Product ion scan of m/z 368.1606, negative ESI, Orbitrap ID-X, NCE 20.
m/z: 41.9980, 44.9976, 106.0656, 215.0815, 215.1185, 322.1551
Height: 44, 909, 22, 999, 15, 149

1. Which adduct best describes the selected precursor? [M+HCOO]-
2. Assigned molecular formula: C19H21N3O2
3. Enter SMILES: Cc1ccccc1NC(=O)NCC(O)c1ccc2c(ccn2C)c1
